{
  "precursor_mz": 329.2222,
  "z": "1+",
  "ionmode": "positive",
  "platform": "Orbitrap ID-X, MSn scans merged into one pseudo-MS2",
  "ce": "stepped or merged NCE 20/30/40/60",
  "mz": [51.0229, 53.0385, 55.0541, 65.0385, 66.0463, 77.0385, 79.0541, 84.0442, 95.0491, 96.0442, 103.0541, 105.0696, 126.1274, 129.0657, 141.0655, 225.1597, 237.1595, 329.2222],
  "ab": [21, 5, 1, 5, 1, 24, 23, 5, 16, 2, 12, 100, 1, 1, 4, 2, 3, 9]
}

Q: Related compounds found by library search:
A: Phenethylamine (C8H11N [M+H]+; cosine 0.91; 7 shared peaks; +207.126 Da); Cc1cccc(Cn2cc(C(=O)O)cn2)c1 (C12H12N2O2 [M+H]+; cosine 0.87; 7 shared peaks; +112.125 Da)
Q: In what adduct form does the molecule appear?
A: [M+H]+
Q: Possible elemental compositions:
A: C20H28N2O2 (-0.5 ppm), C17H32ClF3 (+1.4 ppm), C13H28N8S (-2.6 ppm), C13H25FN8O (+4.2 ppm); 11 CHNOPSFCl formulas within 5 ppm
Q: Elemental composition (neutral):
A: C20H28N2O2
Q: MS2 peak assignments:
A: 105.0696 C8H9+; 103.0541 C8H7+; 95.0491 C6H7O+; 84.0442 C4H6NO+; 79.0541 C6H7+; 77.0385 C6H5+; 53.0385 C4H5+; 51.0229 C4H3+
Q: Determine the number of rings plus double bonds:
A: 8
Q: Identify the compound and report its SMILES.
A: Cc1ccc(CN2CC(C(=O)NC3CCCCCC3)CC2=O)cc1
